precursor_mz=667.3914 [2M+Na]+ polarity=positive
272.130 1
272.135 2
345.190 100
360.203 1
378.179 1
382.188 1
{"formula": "C16H26N4O3", "fragments": "345.190 C16H26N4NaO3+", "rdbe": "6", "groups": "amide; alcohol; piperidine; pyrazole", "smiles": "CNC(=O)CC1(O)CCCN(C(=O)c2c[nH]nc2C(C)(C)C)C1", "instrument": "Bruker timsTOF Pro 2", "collision_energy": "20/40/60 eV combined", "ccs": "251.4"}
